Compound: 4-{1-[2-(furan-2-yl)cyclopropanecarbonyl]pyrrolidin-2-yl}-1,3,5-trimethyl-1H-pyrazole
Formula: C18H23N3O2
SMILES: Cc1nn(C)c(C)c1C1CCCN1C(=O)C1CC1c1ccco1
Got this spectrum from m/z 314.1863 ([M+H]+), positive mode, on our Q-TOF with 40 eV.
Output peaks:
70.065|31 "C4H8N+"
77.039|35 "C6H5+"
79.054|65 "C6H7+"
107.049|100 "C7H7O+"
135.044|84 "C8H7O2+"
163.123|16 "C10H15N2+"
217.134|11 "C13H17N2O+"
CCS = 179.1
